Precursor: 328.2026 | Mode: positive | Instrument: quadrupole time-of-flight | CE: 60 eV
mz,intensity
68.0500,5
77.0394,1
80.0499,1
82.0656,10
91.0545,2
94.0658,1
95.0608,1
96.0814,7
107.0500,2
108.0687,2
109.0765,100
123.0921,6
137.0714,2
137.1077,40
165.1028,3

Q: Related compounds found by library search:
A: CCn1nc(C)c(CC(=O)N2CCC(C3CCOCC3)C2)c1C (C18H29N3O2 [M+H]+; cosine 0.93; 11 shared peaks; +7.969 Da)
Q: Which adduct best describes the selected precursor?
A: [M+H]+
Q: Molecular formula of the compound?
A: C19H25N3O2
Q: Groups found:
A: amide, benzene ring, pyrazole
Q: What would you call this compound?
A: 2-(1-ethyl-3,5-dimethyl-1H-pyrazol-4-yl)-1-(3-methyl-2,3,4,5-tetrahydro-1,4-benzoxazepin-4-yl)ethan-1-one
Q: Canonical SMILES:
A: CCn1nc(C)c(CC(=O)N2Cc3ccccc3OCC2C)c1C
